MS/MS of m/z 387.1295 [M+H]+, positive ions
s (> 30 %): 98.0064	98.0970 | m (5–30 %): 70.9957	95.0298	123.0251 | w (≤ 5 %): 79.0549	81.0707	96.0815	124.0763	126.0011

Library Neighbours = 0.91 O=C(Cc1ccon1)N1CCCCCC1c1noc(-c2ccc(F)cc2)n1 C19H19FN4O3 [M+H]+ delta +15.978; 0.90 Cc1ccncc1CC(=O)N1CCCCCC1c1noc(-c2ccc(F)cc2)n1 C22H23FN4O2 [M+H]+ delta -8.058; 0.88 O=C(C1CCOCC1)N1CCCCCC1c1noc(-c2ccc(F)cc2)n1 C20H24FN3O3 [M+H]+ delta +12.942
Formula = C19H19FN4O2S
Precursor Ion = C19H20FN4O2S+
Smiles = O=C(Cc1cscn1)N1CCCCCC1c1noc(-c2ccc(F)cc2)n1
Instrument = Bruker timsTOF Pro 2
Collision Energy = 60 eV
Ccs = 194.7
